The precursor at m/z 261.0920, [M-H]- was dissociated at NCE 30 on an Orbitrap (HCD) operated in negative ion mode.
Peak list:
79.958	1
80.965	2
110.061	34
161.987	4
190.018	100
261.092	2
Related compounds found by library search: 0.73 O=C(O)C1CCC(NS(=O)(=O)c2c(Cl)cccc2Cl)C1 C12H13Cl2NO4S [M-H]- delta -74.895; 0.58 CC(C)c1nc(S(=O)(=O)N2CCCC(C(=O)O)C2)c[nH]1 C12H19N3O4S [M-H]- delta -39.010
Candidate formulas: C10H15F5O2 (+0.2 ppm), C10H18N2O4S (+2.1 ppm), C13H14F4O (+4.6 ppm); 12 CHNOPSFCl formulas within 5 ppm
Determine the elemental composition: C10H18N2O4S
Enter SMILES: O=C(O)C1CCC(NS(=O)(=O)N2CCCC2)C1
